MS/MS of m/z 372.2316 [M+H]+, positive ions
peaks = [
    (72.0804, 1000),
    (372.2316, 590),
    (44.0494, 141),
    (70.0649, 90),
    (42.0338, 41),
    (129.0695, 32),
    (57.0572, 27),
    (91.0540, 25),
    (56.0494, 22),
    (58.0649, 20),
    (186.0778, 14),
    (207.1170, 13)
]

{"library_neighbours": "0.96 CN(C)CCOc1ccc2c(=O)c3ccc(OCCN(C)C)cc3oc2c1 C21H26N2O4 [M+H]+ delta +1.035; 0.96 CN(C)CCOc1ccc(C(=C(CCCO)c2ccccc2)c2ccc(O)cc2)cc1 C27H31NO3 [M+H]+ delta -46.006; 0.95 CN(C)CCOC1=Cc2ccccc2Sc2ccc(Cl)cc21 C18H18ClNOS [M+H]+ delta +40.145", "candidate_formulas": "C18H33N3O3S (+0.2 ppm), C17H35ClFNO4 (+1.2 ppm), C26H29NO (-1.6 ppm), C11H33N9OS2 (-1.7 ppm); 22 CHNOPSFCl formulas within 5 ppm", "formula": "C26H29NO", "np_class": "Shikimates and Phenylpropanoids; Flavonoids; Chalcones", "name": "tamoxifen", "smiles": "CCC(=C(c1ccccc1)c1ccc(OCCN(C)C)cc1)c1ccccc1", "reported_from": "Streptomyces nigra, Aspergillus sclerotiorum", "instrument": "Orbitrap ID-X", "collision_energy": "stepped or merged NCE 20/30/60"}
